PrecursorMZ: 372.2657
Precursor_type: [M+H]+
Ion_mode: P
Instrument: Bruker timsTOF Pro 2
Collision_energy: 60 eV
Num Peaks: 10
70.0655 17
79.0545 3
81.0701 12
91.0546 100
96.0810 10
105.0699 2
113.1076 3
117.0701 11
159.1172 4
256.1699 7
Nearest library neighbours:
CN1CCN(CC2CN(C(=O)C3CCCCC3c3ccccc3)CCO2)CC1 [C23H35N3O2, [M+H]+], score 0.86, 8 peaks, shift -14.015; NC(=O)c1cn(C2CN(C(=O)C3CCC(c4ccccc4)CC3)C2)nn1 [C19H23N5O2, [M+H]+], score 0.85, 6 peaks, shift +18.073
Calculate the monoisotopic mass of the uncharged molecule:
371.2573
Deduce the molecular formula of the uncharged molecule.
C22H33N3O2
Fragment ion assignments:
256.1699 C17H22NO+; 159.1172 C12H15+; 117.0701 C9H9+; 96.0810 C6H10N+; 91.0546 C7H7+; 81.0701 C6H9+; 70.0655 C4H8N+
Key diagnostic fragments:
91.0546 = benzyl/tropylium
Index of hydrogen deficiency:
8
Which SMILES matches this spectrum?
CN(C)C(=O)CN1CCC(NC(=O)C2CCC(c3ccccc3)CC2)CC1
